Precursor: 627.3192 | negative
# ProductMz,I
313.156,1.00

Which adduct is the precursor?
[2M-H]-
If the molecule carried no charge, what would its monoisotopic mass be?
314.1630
Proposed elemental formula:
C18H22N2O3
Label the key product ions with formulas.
313.156 C18H21N2O3-
Instrument:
Bruker timsTOF Pro 2
Which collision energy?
20 eV
CCS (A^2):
248.2
